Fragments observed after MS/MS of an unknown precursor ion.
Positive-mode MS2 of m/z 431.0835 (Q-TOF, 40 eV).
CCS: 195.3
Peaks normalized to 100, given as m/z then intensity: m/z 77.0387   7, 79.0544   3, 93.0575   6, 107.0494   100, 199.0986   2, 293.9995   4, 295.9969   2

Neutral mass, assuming [M+H]+: 431.0835 - 1.0073 = 430.0762 Da.
Mass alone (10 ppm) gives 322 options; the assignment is C21H19ClN2O4S, error +1.9 ppm, RDBE 13.
With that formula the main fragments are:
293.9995 C13H9ClNO3S+, loss of C8H11NO
107.0494 C7H7O+, loss of C14H13ClN2O3S
93.0575 C6H7N+, loss of C15H13ClNO4S
77.0387 C6H5+, loss of C15H15ClN2O4S; phenyl
Proposed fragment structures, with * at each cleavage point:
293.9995 *C(=O)c1cc(S(=O)(=O)Nc2ccccc2)ccc1Cl
107.0494 *Cc1cccc(O)c1
93.0575 *Nc1ccccc1
77.0387 *c1ccccc1
The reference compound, CN(Cc1cccc(O)c1)C(=O)c1cc(S(=O)(=O)Nc2ccccc2)ccc1Cl, has the formula C21H19ClN2O4S.
